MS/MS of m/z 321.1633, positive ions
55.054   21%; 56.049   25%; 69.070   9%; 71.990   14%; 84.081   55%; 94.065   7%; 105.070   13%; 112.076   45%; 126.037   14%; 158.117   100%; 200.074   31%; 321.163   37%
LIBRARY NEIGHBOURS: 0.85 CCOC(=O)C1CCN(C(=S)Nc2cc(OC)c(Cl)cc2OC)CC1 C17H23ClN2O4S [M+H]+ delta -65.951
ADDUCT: [M+H]+
FORMULA: C17H24N2O2S
FRAGMENTS: 200.074 C9H14NO2S+, 158.117 C8H16NO2+, 112.076 C6H10NO+, 84.081 C5H10N+, 56.049 C3H6N+
NAME: ethyl 1-[(2-phenylethyl)carbamothioyl]piperidine-4-carboxylate
SMILES: C1CN(C(=S)NCCc2ccccc2)CCC1C(=O)OCC
INSTRUMENT: Orbitrap ID-X, MSn scans merged into one pseudo-MS2
COLLISION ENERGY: merged NCE 15/20/40/60
